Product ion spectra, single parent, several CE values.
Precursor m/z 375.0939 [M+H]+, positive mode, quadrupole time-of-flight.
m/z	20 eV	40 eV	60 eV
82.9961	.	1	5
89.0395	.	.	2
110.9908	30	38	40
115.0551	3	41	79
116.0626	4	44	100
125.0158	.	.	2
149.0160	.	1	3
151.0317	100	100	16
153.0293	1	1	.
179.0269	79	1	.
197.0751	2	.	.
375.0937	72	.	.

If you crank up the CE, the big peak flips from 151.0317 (C7H7N2S+) to 116.0626 (C9H8+).
Peak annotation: 179.0269 C8H7N2OS+; 151.0317 C7H7N2S+; 116.0626 C9H8+; 115.0551 C9H7+; 110.9908 C5H3OS+. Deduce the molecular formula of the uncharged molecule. C19H19ClN2O2S. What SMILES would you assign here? O=C(c1ccsc1)N1CCN(C(=O)C2(c3cccc(Cl)c3)CC2)CC1.
